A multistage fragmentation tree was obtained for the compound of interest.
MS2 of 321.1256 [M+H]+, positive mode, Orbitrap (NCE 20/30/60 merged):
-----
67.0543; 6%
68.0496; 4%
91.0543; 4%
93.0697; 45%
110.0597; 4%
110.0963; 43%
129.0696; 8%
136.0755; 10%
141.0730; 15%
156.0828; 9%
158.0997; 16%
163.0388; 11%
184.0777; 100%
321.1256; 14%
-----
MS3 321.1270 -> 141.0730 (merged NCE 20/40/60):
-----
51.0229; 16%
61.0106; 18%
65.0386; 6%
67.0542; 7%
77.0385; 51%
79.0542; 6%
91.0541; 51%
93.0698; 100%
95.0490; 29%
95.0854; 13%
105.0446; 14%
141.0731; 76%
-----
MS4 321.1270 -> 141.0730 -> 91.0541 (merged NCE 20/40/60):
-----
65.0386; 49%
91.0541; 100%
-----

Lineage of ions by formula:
C16H21N2O3S+ -(C8H8N2O3)-> C8H13S+ -(CH6S)-> C7H7+
- Molecular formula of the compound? C16H20N2O3S
- What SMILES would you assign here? N1(C(=O)Nc2ccc3c(c2)OCO3)C2CCC1CC(SC)C2
